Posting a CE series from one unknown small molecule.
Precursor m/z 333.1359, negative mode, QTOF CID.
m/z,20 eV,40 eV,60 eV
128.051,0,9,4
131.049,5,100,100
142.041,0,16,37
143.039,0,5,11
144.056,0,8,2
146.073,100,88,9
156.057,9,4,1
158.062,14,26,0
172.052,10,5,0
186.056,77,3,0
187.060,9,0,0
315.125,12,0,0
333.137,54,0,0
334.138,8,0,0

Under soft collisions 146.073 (C8H8N3-) leads; under hard collisions 131.049 (C9H7O-) leads.
- Name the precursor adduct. [M-H]-
- Assign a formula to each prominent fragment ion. 315.125 C19H15N4O-; 186.056 C11H8NO2-; 158.062 C10H8NO-; 146.073 C8H8N3-; 142.041 C8H4N3-; 131.049 C9H7O-
- Empirical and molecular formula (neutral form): C19H18N4O2
- Structure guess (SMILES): c1cc2[nH]cc(CC(=O)Nc3cc(C#N)ccc3NC)c2cc1OC
